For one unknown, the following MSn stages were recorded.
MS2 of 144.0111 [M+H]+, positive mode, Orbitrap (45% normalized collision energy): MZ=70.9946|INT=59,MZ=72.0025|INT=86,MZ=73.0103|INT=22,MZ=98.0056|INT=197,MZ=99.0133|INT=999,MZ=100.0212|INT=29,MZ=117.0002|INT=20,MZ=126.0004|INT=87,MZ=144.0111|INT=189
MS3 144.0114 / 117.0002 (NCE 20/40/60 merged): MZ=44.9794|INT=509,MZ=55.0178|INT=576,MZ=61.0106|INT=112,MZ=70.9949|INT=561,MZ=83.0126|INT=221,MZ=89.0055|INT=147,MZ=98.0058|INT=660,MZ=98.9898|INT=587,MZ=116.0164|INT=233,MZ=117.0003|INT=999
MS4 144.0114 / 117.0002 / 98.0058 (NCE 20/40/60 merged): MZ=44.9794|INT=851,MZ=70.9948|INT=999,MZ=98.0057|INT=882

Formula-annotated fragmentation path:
C5H6NO2S+, minus CHN gives C4H5O2S+
1. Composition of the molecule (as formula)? C5H5NO2S
2. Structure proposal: O=C(O)Cc1cncs1
3. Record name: 2-(Thiazol-5-yl)acetic acid
